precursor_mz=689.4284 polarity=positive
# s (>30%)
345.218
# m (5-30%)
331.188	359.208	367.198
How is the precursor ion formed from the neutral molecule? [2M+H]+
What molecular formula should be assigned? C20H28N2O3
Proposed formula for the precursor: C40H57N4O6+
Which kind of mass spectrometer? Bruker timsTOF Pro 2
Collision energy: 20 eV
CCS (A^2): 267.0
